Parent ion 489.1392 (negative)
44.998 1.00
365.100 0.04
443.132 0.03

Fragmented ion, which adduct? [M+HCOO]-
Neutral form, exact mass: 444.1407
Formulas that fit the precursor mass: C21H27Cl2F5 (0.0 ppm), C24H25FO5S (+0.7 ppm), C15H19F3N10OS (-1.4 ppm); 134 CHNOPSFCl formulas within 5 ppm
Best-fit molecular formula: C24H25FO5S
Structural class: Carbohydrates and carbohydrate conjugates
Candidate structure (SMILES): OC1C(CO)OC(c2ccc(C)c(Cc3ccc(-c4ccc(F)cc4)s3)c2)C(O)C1O
Annotated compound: Canagliflozin
MS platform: Orbitrap ID-X
CE: NCE 20
